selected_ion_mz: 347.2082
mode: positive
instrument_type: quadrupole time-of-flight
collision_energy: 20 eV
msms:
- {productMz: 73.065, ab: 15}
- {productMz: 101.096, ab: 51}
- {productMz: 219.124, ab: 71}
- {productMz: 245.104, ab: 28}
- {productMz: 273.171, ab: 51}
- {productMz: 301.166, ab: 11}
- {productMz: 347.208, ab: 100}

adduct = [M+H]+
formula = C18H26N4O3
smiles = CCOC(C(=O)N1CCC(n2c(=O)[nH]c3cccnc32)CC1)C(C)C
